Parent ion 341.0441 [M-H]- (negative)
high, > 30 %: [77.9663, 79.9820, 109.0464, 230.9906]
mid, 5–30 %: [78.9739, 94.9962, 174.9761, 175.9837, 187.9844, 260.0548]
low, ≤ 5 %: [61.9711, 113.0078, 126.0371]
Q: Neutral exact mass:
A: 342.0508
Q: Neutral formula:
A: C14H15FN2O3S2
Q: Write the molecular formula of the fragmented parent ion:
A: C14H14FN2O3S2-
Q: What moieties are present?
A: amide, sulfonamide, benzene ring, thiophene, aryl fluoride
Q: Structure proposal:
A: c1cc(CCNC(=O)Cc2cccc(F)c2)sc1S(N)(=O)=O
Q: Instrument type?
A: Bruker timsTOF Pro 2
Q: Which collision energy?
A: 40 eV
Q: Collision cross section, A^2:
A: 171.9
